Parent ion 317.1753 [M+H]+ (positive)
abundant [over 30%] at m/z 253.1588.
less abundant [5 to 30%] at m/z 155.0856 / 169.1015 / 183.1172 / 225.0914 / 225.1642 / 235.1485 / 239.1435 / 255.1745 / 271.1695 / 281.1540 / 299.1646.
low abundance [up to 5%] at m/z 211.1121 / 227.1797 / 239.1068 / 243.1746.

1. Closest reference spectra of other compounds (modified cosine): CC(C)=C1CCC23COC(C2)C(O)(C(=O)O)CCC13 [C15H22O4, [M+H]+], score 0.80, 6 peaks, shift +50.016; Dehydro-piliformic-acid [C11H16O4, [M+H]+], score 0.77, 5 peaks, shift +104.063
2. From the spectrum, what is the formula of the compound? C19H24O4
3. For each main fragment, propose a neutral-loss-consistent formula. 271.1695 C18H23O2+, 255.1745 C18H23O+, 253.1588 C18H21O+, 225.1642 C17H21+, 155.0856 C12H11+
4. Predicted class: Dicarboxylic acids and derivatives
5. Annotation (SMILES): C1CC(C)(C=C)C=C2C(=O)OC(=O)C3=C(CCCC3(C)C)C12O
6. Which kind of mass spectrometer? Orbitrap ID-X
7. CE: NCE 30
